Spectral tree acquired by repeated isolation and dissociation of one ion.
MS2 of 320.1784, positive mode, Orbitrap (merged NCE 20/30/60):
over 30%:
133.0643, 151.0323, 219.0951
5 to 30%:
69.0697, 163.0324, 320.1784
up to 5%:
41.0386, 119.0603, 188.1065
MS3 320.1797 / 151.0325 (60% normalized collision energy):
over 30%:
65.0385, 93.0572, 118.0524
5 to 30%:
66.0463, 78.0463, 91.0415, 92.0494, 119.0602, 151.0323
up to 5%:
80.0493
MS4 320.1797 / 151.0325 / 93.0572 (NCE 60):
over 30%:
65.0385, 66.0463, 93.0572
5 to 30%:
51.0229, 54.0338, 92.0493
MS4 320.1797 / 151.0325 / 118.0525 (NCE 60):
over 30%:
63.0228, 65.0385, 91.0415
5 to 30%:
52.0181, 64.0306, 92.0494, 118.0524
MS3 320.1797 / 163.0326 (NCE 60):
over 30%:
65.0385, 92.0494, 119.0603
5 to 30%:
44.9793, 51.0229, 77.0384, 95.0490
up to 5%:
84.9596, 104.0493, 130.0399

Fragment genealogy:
C17H26N3OS+, minus C10H19NO gives C7H7N2S+, minus CNS gives C6H7N+
C17H26N3OS+, minus C10H19NO gives C7H7N2S+, minus HS gives C7H6N2+
C17H26N3OS+, minus C9H19NO gives C8H7N2S+
How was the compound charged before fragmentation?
[M+H]+
Empirical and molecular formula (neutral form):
C17H25N3OS
Please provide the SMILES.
CCCCC(=O)NC(=S)Nc1ccccc1N1CCCCC1
